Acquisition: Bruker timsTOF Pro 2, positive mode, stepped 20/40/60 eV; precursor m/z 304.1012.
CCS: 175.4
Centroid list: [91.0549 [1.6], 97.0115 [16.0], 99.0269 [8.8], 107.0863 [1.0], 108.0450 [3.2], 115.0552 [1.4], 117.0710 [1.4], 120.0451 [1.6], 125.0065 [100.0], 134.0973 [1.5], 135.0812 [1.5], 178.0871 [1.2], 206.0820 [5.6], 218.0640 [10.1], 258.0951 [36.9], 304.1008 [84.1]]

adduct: [M+H]+
neutral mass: 303.0929
precursor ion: C16H18NO3S+
fragments: 258.0951 C15H16NOS+, 218.0640 C12H12NOS+, 206.0820 C11H12NO3+, 125.0065 C6H5OS+, 99.0269 C5H7S+, 97.0115 C5H5S+
neutral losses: CH2O2 (formic acid (or H2O + CO)) to 258.0951
formula: C16H17NO3S
rdbe: 9
groups: carboxylic acid, amide, benzene ring, thiophene
smiles: Cc1cscc1C(=O)Nc1ccc(C(C)(C)C(=O)O)cc1
